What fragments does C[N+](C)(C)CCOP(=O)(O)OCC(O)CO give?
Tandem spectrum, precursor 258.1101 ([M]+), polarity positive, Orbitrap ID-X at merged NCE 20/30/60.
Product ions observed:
m/e: 45.033 60.081 71.073 86.096 98.984 104.107 125.000 184.074 258.111
Relative intensity: 8 16 8 27 11 100 23 11 11
assignment: [C2H5O+] [C3H10N+] [C4H9N+] [C5H12N+] [H4O4P+] [C5H14NO+] [C2H6O4P+] [C5H15NO4P+] [C8H21NO6P+]
